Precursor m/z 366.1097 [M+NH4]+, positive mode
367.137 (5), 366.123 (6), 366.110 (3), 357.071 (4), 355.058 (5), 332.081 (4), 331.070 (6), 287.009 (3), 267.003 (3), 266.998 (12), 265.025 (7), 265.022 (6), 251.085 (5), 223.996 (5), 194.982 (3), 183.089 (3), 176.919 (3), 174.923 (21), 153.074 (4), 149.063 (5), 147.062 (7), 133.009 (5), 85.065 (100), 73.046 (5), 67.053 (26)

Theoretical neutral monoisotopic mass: 348.0755. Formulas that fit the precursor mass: C20H8N6O (-0.2 ppm), C14H15F3N2O3S (+0.9 ppm), C14H18FO7P (-4.4 ppm), C10H14F5N4O2P (-4.5 ppm); 116 CHNOPSFCl formulas within 10 ppm. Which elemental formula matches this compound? C14H15F3N2O3S. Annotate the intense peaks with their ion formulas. 332.081 C14H15F3N2O2S+, 265.025 C9H8F3N2O2S+, 194.982 C8HF2N2S+, 85.065 C5H9O+, 67.053 C5H7+. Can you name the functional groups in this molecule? nitrile, sulfonamide, benzene ring, aryl fluoride. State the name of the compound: N-(2-cyanoethyl)-2,4,5-trifluoro-N-(oxan-4-yl)benzene-1-sulfonamide. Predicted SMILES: N#CCCN(C1CCOCC1)S(=O)(=O)c1cc(F)c(F)cc1F. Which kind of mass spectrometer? Bruker timsTOF Pro 2. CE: stepped 20/40/60 eV. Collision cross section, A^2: 178.2.
